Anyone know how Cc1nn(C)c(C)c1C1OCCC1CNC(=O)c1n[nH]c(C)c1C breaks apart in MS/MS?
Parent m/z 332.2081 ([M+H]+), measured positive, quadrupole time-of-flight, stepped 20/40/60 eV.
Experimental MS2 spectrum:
76.0177 24
83.0486 216
109.0770 244
123.0556 409
123.0902 209
148.0905 130
181.1337 1000
193.1328 227
222.1459 249
